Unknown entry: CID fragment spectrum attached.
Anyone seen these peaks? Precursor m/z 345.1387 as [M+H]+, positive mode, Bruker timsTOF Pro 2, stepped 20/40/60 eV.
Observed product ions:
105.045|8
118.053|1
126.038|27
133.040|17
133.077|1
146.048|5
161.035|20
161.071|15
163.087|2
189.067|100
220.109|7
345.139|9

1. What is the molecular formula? C17H20N4O2S
2. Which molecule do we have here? 1-ethyl-N-methyl-N-[2-(4-methyl-1,3-thiazol-2-yl)ethyl]-2-oxo-2,3-dihydro-1H-1,3-benzodiazole-5-carboxamide
3. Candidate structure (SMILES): CCn1c(=O)[nH]c2cc(C(=O)N(C)CCc3nc(C)cs3)ccc21
